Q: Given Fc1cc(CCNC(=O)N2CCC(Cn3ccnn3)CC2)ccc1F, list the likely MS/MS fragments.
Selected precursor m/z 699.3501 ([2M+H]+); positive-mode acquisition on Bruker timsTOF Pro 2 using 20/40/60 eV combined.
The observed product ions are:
350.179|100; 98.096|35; 167.130|6; 139.124|5
CCS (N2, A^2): 245.0
